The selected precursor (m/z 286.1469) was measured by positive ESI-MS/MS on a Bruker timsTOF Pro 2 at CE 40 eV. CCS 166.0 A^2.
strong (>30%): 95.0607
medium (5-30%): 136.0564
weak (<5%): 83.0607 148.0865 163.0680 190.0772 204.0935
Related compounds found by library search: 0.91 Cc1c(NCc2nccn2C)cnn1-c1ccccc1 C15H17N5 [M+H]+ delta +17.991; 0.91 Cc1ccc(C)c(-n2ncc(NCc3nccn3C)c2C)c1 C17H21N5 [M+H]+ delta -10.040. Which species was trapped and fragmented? [M+H]+. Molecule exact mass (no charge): 285.1390. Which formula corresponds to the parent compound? C15H16FN5. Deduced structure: Cc1c(NCc2ccnn2C)cnn1-c1ccccc1F.
